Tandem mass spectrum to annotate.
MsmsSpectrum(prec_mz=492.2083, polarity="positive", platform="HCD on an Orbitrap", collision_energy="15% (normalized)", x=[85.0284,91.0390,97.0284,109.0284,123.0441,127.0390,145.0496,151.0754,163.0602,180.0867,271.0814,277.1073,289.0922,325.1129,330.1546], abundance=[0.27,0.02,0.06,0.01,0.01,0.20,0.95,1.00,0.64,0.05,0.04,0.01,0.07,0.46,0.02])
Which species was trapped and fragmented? [M+NH4]+. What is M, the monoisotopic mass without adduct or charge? 474.1737. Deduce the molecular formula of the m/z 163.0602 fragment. C6H11O5+. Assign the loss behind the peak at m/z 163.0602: C15H23NO7. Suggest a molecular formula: C21H30O12. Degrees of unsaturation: 7. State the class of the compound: Carbohydrates and carbohydrate conjugates. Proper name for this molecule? 3,4-Dihydroxyallylbenzene 3,4-di-O-glucoside. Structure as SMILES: C=CCc1ccc(OC2OC(CO)C(O)C(O)C2O)c(OC2OC(CO)C(O)C(O)C2O)c1.
